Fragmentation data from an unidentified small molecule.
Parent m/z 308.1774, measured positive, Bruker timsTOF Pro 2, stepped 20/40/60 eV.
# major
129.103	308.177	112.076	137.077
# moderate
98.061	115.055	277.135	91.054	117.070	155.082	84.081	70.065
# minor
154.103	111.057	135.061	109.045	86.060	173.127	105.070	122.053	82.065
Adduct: [M+H]+
Formula: C16H22FN3O2
Smiles: Cc1cc(F)ccc1CCNC(=O)NC1CCC(=O)N(C)C1
